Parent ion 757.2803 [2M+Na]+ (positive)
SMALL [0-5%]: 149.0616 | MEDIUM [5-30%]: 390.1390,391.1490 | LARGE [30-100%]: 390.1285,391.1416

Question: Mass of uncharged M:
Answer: 367.1445
Question: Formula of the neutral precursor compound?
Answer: C19H18FN5O2
Question: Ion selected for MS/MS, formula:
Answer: C38H36F2N10NaO4+
Question: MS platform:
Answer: Bruker timsTOF Pro 2
Question: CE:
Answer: 20/40/60 eV combined
Question: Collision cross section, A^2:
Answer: 255.9
